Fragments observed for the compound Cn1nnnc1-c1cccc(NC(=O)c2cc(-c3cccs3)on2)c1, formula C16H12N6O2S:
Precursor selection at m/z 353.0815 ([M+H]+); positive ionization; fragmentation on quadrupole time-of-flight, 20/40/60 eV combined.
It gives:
large [>30%]: 159.056 [C9H7N2O+],177.996 [C8H4NO2S+],310.065,353.082 [C16H13N6O2S+] | medium [5-30%]: 90.035 [C6H4N+],110.991,122.006 [C6H4NS+],132.069,144.033,145.040,296.050 | small [<5%]: 105.058,118.029 [C7H4NO+],132.045,174.067,202.073 [C9H8N5O+]
CCS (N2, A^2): 189.5
